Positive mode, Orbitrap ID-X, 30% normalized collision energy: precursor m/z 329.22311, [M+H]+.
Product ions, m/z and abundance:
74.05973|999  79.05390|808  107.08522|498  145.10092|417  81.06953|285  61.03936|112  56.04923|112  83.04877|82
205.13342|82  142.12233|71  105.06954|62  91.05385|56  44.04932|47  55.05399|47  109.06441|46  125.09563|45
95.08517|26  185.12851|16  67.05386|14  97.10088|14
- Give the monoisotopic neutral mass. 328.2151
- Deduce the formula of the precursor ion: C20H29N2O2+
- List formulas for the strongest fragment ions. 145.10092 C11H13+, 107.08522 C8H11+, 83.04877 C5H7O+, 81.06953 C6H9+, 79.05390 C6H7+, 74.05973 C3H8NO+, 61.03936 CH5N2O+, 56.04923 C3H6N+
- State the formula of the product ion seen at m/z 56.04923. C3H6N+
- To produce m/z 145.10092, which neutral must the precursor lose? C9H16N2O2
- Which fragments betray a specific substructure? 91.05385 = benzyl/tropylium
- Which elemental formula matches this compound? C20H28N2O2
- What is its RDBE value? 8
- What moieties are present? urea, benzene ring
- Best-matching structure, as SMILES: CC1(C)CC(NC(=O)NC2CCOC(C3CC3)C2)c2ccccc21
